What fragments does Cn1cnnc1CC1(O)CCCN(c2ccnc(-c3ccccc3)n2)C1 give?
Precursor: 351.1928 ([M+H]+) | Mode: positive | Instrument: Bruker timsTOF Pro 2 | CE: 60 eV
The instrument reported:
254.130 100
226.134 6
226.098 10
198.104 51
197.098 9
196.088 8
184.088 50
157.077 8
155.062 32
151.088 24
124.077 42
123.093 7
CCS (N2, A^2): 187.1
